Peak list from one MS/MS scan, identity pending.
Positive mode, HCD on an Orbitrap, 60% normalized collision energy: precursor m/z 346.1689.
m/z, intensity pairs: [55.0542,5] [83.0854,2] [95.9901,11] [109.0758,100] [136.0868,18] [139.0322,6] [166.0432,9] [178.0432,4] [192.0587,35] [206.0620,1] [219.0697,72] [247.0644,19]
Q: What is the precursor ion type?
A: [M+H]+
Q: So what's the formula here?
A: C17H23N5OS
Q: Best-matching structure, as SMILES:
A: C(=O)(CSc1cc(-n2nc(C)cc2C)ncn1)NC1CCCCC1
